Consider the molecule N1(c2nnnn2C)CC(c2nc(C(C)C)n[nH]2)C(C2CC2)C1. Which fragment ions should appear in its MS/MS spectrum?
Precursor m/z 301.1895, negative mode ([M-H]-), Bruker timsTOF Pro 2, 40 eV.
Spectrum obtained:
123.080=4 [C6H9N3-],
136.087=5 [C7H10N3-],
160.089=10 [C9H10N3-],
174.103=7 [C10H12N3-],
176.120=100 [C10H14N3-],
187.099=6,
188.107=14 [C10H12N4-],
188.121=2 [C11H14N3-],
190.135=28 [C11H16N3-],
201.114=8 [C11H13N4-],
217.145=28 [C12H17N4-],
219.162=4 [C12H19N4-],
244.157=10
CCS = 178.3
